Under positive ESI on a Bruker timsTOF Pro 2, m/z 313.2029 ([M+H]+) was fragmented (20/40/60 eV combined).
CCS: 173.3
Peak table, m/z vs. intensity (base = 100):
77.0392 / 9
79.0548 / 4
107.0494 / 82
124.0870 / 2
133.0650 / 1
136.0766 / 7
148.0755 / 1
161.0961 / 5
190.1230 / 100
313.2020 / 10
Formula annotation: C18H24N4O. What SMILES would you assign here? Cn1c(CN(Cc2cccc(O)c2)CC2CC2)nnc1C1CC1.
